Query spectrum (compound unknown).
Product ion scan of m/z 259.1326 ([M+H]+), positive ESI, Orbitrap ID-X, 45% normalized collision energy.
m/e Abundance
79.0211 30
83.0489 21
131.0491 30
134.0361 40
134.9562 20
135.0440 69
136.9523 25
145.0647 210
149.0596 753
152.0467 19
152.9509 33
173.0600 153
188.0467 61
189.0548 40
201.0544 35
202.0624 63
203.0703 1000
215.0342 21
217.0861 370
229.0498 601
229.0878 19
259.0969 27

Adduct [M+H]+ -> M = 259.1326 - 1.0073 = 258.1253 Da
5 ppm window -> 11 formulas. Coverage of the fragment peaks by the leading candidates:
C14H20F2S -0.2 ppm, 43%
C16H18O3 -1.0 ppm, 79%
C7H20FN4O3P -1.5 ppm, 73%
C8H20ClFN4O2 -2.2 ppm, 48%
The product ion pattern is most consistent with C16H18O3 (mass error -1.0 ppm, RDBE 8).
Candidate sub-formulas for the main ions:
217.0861 C13H13O3+, loss of C3H6
189.0548 C11H9O3+, loss of C5H10
188.0467 C11H8O3+, loss of C5H11
173.0600 C11H9O2+, loss of C5H10O
149.0596 C9H9O2+, loss of C7H10O
145.0647 C10H9O+, loss of C6H10O2
Structural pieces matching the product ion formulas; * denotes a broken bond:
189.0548 *c1c(OC)oc2cccc(C)c2c1=O
188.0467 *c1c(OC)oc2cccc(C)c2c1=O
It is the C16H18O3 compound drawn as C=CC(C)(C)c1c(OC)oc2cccc(C)c2c1=O.
To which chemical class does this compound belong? Benzopyrans / 1-benzopyrans
